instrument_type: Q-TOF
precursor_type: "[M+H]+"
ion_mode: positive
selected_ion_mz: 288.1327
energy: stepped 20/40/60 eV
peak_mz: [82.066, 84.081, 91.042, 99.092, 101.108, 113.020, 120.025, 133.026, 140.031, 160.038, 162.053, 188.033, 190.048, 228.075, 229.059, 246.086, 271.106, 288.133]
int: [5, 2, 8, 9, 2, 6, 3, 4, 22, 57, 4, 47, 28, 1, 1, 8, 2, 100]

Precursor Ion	C13H17F3N3O+
Fragments	246.086 C10H11F3N3O+, 190.048 C8H7F3NO+, 188.033 C8H5F3NO+, 162.053 C7H7F3N+, 160.038 C7H5F3N+, 99.092 C5H11N2+, 91.042 C6H5N+, 82.066 C5H8N+
Formula	C13H16F3N3O
Rdbe	6
Groups	amide; primary amine; pyridine; pyrrolidine; trifluoromethyl
Smiles	O=C(c1cc(C(F)(F)F)cnc1C)N1CC(N)CC1C
